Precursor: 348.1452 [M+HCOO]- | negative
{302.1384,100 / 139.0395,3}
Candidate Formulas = C17H21NO4 (-0.2 ppm), C11H22N5O3P (+3.2 ppm), C12H24F3NO2S (-3.3 ppm), C14H22FNO5 (-4.0 ppm); 14 CHNOPSFCl formulas within 5 ppm
Formula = C17H21NO4
Class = Phenethylamines
Name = fenoterol
Smiles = CC(Cc1ccc(O)cc1)NCC(O)c1cc(O)cc(O)c1
Instrument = Orbitrap ID-X
Collision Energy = NCE 20
